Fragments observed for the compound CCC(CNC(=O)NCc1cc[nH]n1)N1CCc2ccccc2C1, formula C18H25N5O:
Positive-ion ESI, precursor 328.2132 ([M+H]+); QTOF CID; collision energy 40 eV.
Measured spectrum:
+ (0-5%): m/z 69.0703 [C5H9+] 105.0709 [C8H9+] 106.0659 [C7H8N+] 115.0878 [C5H11N2O+] 123.0924 [C7H11N2+]
++ (5-30%): m/z 72.0813 [C4H10N+] 99.0559 117.0708 [C9H9+] 119.0861 [C9H11+] 124.0513 [C5H6N3O+] 134.0971 [C9H12N+] 146.0977 [C10H12N+] 188.1436 [C13H18N+] 195.1248 [C9H15N4O+]
+++ (30-100%): m/z 81.0451 [C4H5N2+] 98.0721 [C4H8N3+] 127.0873 [C6H11N2O+] 231.1499 [C14H19N2O+]
